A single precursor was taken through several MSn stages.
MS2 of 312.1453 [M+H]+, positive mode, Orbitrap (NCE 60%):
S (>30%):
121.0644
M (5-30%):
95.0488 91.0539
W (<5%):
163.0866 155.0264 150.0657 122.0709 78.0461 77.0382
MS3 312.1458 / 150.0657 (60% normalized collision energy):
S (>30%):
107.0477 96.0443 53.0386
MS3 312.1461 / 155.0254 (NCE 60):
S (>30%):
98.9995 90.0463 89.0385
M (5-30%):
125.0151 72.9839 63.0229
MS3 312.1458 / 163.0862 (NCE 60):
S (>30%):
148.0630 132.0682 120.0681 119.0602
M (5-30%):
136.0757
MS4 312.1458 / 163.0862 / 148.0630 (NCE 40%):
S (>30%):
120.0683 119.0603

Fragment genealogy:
C16H18N5O2+, minus C7H7N3O gives C9H11N2O+, minus CH3 gives C8H8N2O+
Formula	C16H17N5O2
Smiles	COc1ccc(Cc2noc(C3CCc4ncnn4C3)n2)cc1
